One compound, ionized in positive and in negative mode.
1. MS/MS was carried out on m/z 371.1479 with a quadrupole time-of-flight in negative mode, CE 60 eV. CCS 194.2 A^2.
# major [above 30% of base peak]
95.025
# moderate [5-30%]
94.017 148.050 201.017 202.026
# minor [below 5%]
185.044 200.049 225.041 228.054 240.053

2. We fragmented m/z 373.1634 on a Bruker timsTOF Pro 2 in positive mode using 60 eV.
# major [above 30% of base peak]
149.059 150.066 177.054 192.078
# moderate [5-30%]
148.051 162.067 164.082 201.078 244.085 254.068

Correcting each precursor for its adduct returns 372.1552 from 371.1479 as [M-H]-; 372.1561 from 373.1634 as [M+H]+.
Formula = C17H20N6O4
Fragments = from the [M-H]- precursor, 148.050 C7H6N3O-, 95.025 C4H3N2O-
Smiles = COc1ccc(NC(=O)c2cc(O)ncn2)c(N2CCN(C(C)=O)CC2)n1
